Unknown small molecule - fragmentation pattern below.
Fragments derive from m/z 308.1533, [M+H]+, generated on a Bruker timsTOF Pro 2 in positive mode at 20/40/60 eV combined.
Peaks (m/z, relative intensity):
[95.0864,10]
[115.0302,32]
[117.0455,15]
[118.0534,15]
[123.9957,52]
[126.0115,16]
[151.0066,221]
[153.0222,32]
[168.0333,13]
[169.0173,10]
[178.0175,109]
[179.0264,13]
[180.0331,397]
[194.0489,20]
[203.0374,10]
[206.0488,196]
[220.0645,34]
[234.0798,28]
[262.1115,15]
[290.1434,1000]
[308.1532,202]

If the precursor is [M+H]+, then M = 308.1533 - 1.0073 = 307.1460 Da.
Elemental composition C16H22ClN3O (+2.9 ppm, RDBE 7), picked from 24 formulas within 10 ppm.
Assign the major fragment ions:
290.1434 C16H21ClN3+, loss of water (H2O)
206.0488 C10H9ClN3+, loss of C6H14O
180.0331 C8H7ClN3+, loss of C8H16O
178.0175 C8H5ClN3+, loss of C8H18O
151.0066 C7H4ClN2+, loss of C9H19NO
Matched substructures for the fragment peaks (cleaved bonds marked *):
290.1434 *C1CN(c2ncc(Cl)c(C)c2C#N)CCC1C(C)(C)C
206.0488 *CCN(C*)c1ncc(Cl)c(C)c1C#N
151.0066 *c1ncc(Cl)c(C)c1C#N
Output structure Cc1c(Cl)cnc(N2CCC(C(C)(C)C)C(O)C2)c1C#N, formula C16H22ClN3O.
